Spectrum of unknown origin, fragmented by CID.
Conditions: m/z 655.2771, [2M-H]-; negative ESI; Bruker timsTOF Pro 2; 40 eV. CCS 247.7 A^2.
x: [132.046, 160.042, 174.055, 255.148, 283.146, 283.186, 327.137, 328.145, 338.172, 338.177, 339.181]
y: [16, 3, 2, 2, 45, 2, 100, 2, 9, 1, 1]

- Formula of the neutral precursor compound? C18H20N2O4
- Tentative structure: Cc1ccc2oc(C(=O)N3C(C(=O)O)CC4CCCCC43)cc2n1
- Title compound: 1-{5-methylfuro[3,2-b]pyridine-2-carbonyl}-octahydro-1H-indole-2-carboxylic acid
